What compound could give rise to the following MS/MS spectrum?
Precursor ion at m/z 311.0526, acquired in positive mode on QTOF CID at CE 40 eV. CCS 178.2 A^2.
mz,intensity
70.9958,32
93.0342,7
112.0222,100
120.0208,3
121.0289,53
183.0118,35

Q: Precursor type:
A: [M+H]+
Q: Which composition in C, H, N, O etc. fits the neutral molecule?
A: C13H14N2O3S2
Q: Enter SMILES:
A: Cc1nc(CNC(=O)c2ccc(S(C)(=O)=O)cc2)cs1
